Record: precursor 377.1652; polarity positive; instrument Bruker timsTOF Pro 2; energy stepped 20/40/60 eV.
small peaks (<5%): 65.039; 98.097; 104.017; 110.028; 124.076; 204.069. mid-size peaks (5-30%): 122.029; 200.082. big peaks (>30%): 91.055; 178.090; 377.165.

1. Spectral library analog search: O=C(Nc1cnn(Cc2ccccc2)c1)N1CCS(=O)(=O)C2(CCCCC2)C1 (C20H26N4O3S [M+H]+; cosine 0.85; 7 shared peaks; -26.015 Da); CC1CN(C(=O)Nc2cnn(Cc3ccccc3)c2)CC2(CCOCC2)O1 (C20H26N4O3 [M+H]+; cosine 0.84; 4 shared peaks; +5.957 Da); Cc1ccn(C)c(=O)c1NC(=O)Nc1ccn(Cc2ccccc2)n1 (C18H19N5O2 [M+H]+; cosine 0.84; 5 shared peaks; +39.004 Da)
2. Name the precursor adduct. [M+H]+
3. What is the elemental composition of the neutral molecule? C18H24N4O3S
4. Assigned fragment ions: 178.090 C7H16NO2S+, 122.029 C3H8NO2S+, 91.055 C7H7+
5. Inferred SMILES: CC1(C)CCN(C(=O)Nc2cnn(Cc3ccccc3)c2)CCS1(=O)=O
